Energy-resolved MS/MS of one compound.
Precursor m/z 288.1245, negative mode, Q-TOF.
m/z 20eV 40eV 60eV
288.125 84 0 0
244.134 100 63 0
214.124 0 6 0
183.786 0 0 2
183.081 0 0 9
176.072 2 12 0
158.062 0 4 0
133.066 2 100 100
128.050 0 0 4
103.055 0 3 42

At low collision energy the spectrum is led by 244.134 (C15H18NO2-); at high energy, 133.066 (C9H9O-) takes over.
- Anyone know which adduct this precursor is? [M-H]-
- Major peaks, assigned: 244.134 C15H18NO2-, 176.072 C10H10NO2-, 133.066 C9H9O-, 103.055 C8H7-
- What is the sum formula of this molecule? C16H19NO4
- SMILES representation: C1OCCc2cc(C(=O)N3CCCC(C(=O)O)C3)ccc21
